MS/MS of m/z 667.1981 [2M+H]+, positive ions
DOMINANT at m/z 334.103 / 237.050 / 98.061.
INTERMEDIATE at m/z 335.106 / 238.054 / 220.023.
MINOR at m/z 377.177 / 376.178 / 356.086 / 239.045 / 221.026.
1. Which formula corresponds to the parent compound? C16H16FN3O2S
2. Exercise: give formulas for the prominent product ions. 220.023 C11H7FNOS+; 98.061 C5H8NO+
3. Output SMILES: CN1CC(NC(=O)c2csc(Cc3ccccc3F)n2)CC1=O
4. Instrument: Bruker timsTOF Pro 2
5. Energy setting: 40 eV
6. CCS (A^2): 243.0
